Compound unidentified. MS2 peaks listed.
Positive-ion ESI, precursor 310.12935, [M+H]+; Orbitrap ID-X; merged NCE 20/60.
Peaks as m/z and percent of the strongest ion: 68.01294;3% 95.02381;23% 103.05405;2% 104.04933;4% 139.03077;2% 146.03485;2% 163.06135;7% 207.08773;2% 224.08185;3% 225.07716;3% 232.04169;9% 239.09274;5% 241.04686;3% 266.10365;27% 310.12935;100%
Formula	C16H15N5O2
Groups	aniline nitrogen, benzene ring, morpholine, pyrimidine
Smiles	O=c1nc(-c2ccccc2)[nH]c2nc(N3CCOCC3)ncc12
